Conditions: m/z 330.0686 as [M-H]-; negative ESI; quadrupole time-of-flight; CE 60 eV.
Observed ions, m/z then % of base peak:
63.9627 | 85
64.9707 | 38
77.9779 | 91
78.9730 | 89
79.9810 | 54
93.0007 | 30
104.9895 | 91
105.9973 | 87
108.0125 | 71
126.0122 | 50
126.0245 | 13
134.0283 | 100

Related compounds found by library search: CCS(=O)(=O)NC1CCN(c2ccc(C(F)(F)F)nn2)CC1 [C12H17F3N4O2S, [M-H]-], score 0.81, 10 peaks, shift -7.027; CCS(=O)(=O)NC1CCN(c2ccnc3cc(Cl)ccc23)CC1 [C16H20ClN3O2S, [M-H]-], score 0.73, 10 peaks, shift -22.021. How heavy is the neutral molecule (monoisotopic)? 331.0757. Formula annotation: C13H18ClN3O3S. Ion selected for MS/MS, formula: C13H17ClN3O3S-. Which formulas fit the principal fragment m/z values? 134.0283 C4H8NO2S-, 104.9895 C2H3NO2S-, 77.9779 CH2O2S-. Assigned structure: CCS(=O)(=O)NC1CCN(C(=O)c2ccncc2Cl)CC1.
